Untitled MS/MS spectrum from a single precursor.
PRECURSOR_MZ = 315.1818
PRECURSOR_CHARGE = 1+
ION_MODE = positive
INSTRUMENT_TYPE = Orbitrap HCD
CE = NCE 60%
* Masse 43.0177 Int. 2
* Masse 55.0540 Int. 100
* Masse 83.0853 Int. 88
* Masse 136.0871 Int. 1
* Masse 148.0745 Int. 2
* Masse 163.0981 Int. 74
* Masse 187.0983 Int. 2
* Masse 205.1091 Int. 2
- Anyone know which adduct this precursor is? [M+H]+
- Which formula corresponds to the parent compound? C17H22N4O2
- Candidate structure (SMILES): Cc1cc(C)c(-c2noc(C)n2)c(NC(=O)C2CCCCC2)n1
- Compound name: N-[4,6-DIMETHYL-3-(5-METHYL-1,2,4-OXADIAZOL-3-YL)PYRIDIN-2-YL]CYCLOHEXANECARBOXAMIDE
